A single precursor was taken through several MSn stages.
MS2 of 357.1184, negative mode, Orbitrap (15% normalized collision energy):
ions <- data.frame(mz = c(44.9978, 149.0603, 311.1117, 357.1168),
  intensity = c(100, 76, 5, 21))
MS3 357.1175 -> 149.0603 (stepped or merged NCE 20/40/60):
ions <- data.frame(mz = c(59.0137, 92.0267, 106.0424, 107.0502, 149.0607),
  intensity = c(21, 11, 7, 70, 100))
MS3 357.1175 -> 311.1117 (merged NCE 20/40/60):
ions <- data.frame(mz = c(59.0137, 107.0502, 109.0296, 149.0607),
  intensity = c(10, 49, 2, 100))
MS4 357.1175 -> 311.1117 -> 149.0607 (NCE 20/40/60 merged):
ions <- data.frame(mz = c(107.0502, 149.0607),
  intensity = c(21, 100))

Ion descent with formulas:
C16H21O9- -(C7H12O7)-> C9H9O2-
C16H21O9- -(CH2O2)-> C15H19O7- -(C6H10O5)-> C9H9O2-
1. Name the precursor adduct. [M+HCOO]-
2. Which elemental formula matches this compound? C15H20O7
3. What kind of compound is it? Carbohydrates and carbohydrate conjugates
4. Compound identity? Juniperoside III
5. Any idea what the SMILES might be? CC(=O)c1c(C)cccc1OC1OC(CO)C(O)C(O)C1O
